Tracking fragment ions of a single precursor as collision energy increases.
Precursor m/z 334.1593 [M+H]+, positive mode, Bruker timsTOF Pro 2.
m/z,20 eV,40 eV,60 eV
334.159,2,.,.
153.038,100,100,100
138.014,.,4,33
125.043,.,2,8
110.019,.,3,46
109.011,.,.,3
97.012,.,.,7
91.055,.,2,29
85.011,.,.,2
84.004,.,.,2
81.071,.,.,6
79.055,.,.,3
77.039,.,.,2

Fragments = 153.038 C8H9OS+; 110.019 C6H6S+
Formula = C17H23N3O2S
Smiles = CCc1sc(C(=O)NC(c2nc(C3CC3)no2)C(C)C)cc1C
Name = N-[1-(3-cyclopropyl-1,2,4-oxadiazol-5-yl)-2-methylpropyl]-5-ethyl-4-methylthiophene-2-carboxamide
